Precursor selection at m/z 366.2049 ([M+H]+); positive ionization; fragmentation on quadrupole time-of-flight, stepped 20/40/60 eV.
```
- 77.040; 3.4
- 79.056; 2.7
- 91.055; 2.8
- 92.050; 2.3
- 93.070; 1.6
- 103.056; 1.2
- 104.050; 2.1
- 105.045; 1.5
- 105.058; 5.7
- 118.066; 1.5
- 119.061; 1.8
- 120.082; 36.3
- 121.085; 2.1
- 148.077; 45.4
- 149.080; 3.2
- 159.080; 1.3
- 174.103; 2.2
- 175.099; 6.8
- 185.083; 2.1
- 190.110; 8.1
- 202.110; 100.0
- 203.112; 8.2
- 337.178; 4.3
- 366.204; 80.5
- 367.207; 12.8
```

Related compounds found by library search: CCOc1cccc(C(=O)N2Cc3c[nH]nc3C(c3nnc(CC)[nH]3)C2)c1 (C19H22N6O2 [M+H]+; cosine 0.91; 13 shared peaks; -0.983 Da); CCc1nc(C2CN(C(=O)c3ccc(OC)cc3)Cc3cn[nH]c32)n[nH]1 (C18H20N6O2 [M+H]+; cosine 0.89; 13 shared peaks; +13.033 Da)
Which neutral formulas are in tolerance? C19H23N7O (+3.3 ppm), C21H29F2NS (-3.4 ppm), C24H25F2N (+5.8 ppm), C17H33FNO2PS (+6.2 ppm); 39 CHNOPSFCl formulas within 10 ppm
What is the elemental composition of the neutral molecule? C19H23N7O
What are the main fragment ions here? 337.178 C18H21N6O+, 202.110 C10H12N5+, 190.110 C9H12N5+, 175.099 C9H11N4+, 148.077 C9H10NO+, 120.082 C8H10N+, 105.058 C7H7N+, 77.040 C6H5+
Which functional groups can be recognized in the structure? amide, aniline nitrogen, benzene ring, pyrazole
Write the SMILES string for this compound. CCc1nnc(C2CN(C(=O)c3cccc(N(C)C)c3)Cc3c[nH]nc32)[nH]1
